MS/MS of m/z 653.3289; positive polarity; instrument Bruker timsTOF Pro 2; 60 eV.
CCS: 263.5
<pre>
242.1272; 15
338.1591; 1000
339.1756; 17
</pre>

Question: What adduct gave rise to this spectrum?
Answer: [2M+Na]+
Question: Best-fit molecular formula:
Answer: C16H21N5O2
Question: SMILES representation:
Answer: CC(C)c1cc(NC(=O)C2CCCOC2)n(-c2ncccn2)n1
